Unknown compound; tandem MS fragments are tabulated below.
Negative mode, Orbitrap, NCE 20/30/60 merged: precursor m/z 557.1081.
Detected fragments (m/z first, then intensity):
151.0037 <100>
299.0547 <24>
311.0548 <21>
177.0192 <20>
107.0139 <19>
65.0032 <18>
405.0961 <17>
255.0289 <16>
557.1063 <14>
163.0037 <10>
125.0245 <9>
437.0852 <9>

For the [M-H]- case the neutral comes to 557.1081 + 1.0073 = 558.1154 Da.
Entry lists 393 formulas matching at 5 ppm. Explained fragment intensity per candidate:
C25H23ClN4O9 0.0 ppm, 100%
C22H26N2O13S -0.3 ppm, 100%
C30H22O11 -1.5 ppm, 100%
Parsimony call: C30H22O11 (-1.5 ppm, RDBE 20) beats C25H23ClN4O9, which covers the fragments equally but needs more heteroatom kinds.
Candidate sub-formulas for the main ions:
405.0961 C23H17O7-, loss of C7H4O4
311.0548 C17H11O6-, loss of C13H10O5
299.0547 C16H11O6-, loss of C14H10O5
255.0289 C14H7O5-, loss of C16H14O6
177.0192 C9H5O4-, loss of C21H16O7
151.0037 C7H3O4-, loss of C23H18O7
107.0139 C6H3O2-, loss of C24H18O9
Fragment-to-structure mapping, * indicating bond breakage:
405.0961 *C1(*)c2c(cc(O)c3c2OC(c2ccc(O)cc2)C(O)C3)OC1(O)c1ccc(O)cc1
151.0037 *Oc1cc(O)cc(O)c1C(*)=O
107.0139 *c1cc(O)cc(O)c1*
Our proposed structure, c1cc(O)ccc1C1(O)Oc2cc(O)c3c(c2C12Oc1cc(O)cc(O)c1C2=O)OC(c1ccc(O)cc1)C(O)C3, matches the formula C30H22O11.
